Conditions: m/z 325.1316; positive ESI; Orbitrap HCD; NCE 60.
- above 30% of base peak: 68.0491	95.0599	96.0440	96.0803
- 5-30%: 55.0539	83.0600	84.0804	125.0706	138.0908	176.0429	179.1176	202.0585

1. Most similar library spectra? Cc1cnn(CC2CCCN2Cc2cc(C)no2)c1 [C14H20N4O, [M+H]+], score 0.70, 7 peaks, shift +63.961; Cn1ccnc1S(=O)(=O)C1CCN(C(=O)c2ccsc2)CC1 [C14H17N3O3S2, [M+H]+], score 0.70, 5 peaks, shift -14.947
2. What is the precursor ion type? [M+H]+
3. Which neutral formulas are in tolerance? C13H24O7S (+0.2 ppm), C17H16F4N2 (-2.0 ppm), C14H20N4O3S (-4.0 ppm), C12H14F2N8O (-4.8 ppm), C11H21ClF4N2O2 (+4.8 ppm); 24 CHNOPSFCl formulas within 5 ppm
4. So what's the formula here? C14H20N4O3S
5. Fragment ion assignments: 125.0706 C6H9N2O+, 96.0803 C6H10N+, 96.0440 C5H6NO+, 95.0599 C5H7N2+, 84.0804 C5H10N+, 83.0600 C4H7N2+, 68.0491 C4H6N+, 55.0539 C4H7+
6. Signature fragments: 84.0804 = tetrahydropyridinium (piperidine type)
7. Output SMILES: Cc1cc(CN2CCC(S(=O)(=O)c3nccn3C)CC2)on1
